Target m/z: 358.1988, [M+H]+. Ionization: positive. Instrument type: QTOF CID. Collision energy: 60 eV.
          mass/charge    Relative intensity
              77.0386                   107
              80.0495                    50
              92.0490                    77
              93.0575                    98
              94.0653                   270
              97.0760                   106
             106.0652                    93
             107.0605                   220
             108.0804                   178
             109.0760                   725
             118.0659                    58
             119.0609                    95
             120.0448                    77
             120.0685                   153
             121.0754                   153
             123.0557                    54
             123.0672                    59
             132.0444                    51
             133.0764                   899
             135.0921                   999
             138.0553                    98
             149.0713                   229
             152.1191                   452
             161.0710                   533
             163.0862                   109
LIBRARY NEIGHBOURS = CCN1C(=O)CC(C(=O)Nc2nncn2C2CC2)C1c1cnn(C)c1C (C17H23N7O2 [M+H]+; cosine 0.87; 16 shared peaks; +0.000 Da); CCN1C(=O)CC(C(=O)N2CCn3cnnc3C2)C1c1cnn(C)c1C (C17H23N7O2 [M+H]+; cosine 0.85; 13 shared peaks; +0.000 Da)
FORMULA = C17H23N7O2
PRECURSOR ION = C17H24N7O2+
FRAGMENTS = 161.0710 C9H9N2O+; 152.1191 C8H14N3+; 149.0713 C8H9N2O+; 135.0921 C8H11N2+; 133.0764 C8H9N2+; 109.0760 C6H9N2+; 107.0605 C6H7N2+; 94.0653 C6H8N+
SMILES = CCN1C(=O)CC(C(=O)N2CCn3ncnc3C2)C1c1cnn(C)c1C
